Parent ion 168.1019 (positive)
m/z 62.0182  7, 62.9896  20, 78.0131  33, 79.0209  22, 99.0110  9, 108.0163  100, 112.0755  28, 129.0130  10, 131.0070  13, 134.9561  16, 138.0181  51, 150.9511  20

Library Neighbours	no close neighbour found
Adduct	[M+H-H2O]+
Formula	C9H15NO3
Instrument	Orbitrap ID-X
Collision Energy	NCE 20%
